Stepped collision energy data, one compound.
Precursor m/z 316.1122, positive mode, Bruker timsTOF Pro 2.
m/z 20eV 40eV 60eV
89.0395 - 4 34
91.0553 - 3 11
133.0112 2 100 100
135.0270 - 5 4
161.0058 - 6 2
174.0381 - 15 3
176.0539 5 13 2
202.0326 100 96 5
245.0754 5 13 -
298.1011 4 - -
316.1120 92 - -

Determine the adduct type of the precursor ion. [M+H]+. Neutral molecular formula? C16H17N3O2S. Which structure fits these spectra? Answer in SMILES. c1(C(=O)NC2CCN(C)C2=O)sc(C)nc1-c1ccccc1.
